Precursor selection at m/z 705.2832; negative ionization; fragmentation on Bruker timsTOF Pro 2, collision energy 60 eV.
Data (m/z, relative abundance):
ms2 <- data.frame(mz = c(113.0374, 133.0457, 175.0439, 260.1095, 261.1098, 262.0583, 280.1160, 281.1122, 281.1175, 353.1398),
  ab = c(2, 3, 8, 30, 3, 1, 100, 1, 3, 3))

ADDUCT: [2M-H]-
FORMULA: C18H21F2NO4
SMILES: O=C(O)CCN(CC1CCCO1)C(=O)C1CC1c1cccc(F)c1F
